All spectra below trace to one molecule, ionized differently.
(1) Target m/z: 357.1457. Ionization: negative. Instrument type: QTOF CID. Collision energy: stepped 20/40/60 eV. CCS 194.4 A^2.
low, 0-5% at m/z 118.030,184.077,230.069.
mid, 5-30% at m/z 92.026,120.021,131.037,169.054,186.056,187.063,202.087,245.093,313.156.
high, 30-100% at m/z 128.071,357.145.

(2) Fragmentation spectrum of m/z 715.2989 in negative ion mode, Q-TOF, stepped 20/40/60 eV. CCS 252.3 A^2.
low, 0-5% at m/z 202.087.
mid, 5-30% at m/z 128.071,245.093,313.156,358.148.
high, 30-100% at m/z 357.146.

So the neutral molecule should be 358.1530 from 357.1457 as [M-H]-, 358.1531 from 715.2989 as [2M-H]-.
Suggest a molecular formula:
C19H22N2O5
Key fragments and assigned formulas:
from the [2M-H]- precursor, 357.146 C19H21N2O5-, 313.156 C18H21N2O3-, 245.093 C13H13N2O3-, 128.071 C6H10NO2-
Inferred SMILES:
COc1ccc(-c2cnc(CCC(=O)N3CCC(C)(C(=O)O)C3)o2)cc1
Putative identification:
1-{3-[5-(4-methoxyphenyl)-1,3-oxazol-2-yl]propanoyl}-3-methylpyrrolidine-3-carboxylic acid
